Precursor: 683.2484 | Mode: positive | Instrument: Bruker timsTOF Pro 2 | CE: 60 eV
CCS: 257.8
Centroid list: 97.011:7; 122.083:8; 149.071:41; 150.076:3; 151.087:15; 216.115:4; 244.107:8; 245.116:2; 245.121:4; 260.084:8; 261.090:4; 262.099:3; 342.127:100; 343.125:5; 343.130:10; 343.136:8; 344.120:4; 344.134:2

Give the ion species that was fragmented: [2M+H]+. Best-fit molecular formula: C18H19N3O2S. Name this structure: 6-(dimethylamino)-N-[(furan-2-yl)methyl]-N-[(thiophen-2-yl)methyl]pyridine-3-carboxamide. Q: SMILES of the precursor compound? CN(C)c1ccc(C(=O)N(Cc2ccco2)Cc2cccs2)cn1.
